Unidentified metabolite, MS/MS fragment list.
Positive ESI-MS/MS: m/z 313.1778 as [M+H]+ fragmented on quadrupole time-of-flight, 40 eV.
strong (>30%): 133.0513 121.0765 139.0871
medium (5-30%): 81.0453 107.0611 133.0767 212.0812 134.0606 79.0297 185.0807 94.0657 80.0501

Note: [M+H]+ assumed; M = 313.1778 - 1.0073 = 312.1705 Da.
Of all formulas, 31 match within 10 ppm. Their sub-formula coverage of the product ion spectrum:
C13H21FN6O2 -1.5 ppm, 93%
C16H20N6O +2.1 ppm, 97%
C14H25N4O2P -3.2 ppm, 93%
The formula C16H20N6O best accounts for the observed fragments, at +2.1 ppm and RDBE 10.
Explained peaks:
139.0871 C7H11N2O+, loss of C9H10N4
134.0606 C8H8NO+, loss of C8H13N5
133.0767 C8H9N2+, loss of C8H12N4O
133.0513 C6H5N4+, loss of C10H16N2O
121.0765 C7H9N2+, loss of C9H12N4O
107.0611 C6H7N2+, loss of C10H14N4O
81.0453 C4H5N2+, loss of C12H16N4O
Interpreted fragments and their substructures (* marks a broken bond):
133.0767 *CC(*)c1cnn(C(C)C)c1
121.0765 *C(*)c1cnn(C(C)C)c1
107.0611 *c1cnn(C(C)C)c1
81.0453 *c1nccnc1*
What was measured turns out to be CC(C)n1cc(C2CN(c3nccnc3C#N)CC2CO)cn1, i.e. C16H20N6O.
